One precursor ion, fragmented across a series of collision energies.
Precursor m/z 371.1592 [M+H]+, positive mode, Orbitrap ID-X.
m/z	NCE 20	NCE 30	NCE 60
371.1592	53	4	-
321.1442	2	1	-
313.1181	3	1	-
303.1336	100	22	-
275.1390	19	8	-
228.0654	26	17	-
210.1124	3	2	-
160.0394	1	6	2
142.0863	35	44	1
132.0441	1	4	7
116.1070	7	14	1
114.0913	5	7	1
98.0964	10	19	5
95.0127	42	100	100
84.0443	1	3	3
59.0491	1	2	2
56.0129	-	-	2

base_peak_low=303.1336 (C16H19N2O4+); base_peak_high=95.0127 (C5H3O2+)
From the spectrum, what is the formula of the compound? C20H22N2O5
SMILES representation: CC1CN(C(=O)C2CN(C(=O)c3ccco3)c3ccccc3O2)CC(C)O1
